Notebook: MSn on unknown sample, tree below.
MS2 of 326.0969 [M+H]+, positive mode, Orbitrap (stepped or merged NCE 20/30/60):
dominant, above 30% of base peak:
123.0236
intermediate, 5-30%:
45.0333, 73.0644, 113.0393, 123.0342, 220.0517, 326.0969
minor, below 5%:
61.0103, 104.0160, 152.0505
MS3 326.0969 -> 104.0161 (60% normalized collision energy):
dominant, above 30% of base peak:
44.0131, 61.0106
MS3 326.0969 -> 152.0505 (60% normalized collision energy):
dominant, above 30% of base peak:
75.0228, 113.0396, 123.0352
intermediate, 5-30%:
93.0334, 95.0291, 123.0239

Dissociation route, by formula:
C14H17FN3O3S+ -(C6H10N2O2S)-> C8H7FNO+
Candidate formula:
C14H16FN3O3S
Top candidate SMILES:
CCOCCSc1nnc(CNC(=O)c2ccc(F)cc2)o1
